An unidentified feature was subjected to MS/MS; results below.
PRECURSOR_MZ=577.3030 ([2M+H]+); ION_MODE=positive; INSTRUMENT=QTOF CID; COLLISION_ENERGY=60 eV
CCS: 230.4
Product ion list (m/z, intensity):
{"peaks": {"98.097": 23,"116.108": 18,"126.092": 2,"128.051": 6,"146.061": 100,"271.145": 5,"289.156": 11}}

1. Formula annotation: C16H20N2O3
2. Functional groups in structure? amide, lactam, alcohol, benzene ring, piperidine
3. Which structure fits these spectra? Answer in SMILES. CC1CN(C(=O)C2CC(=O)Nc3ccccc32)CCC1O
